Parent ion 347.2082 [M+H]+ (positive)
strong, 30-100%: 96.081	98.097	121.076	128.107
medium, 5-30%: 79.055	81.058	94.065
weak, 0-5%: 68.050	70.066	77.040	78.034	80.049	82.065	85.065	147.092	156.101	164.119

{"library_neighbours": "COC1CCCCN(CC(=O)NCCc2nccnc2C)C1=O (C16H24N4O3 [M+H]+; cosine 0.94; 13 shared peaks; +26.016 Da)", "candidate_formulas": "C11H26N10OS (-0.7 ppm), C18H26N4O3 (+1.3 ppm), C16H28F2N4S (+1.9 ppm), C15H27FN4O4 (-2.1 ppm), C15H30N4O3S (-8.5 ppm); 28 CHNOPSFCl formulas within 10 ppm", "formula": "C18H26N4O3", "smiles": "COC1CCCCN(CC(=O)N2CCN(c3ccccn3)CC2)C1=O", "instrument": "Bruker timsTOF Pro 2", "collision_energy": "60 eV", "ccs": "174.1"}
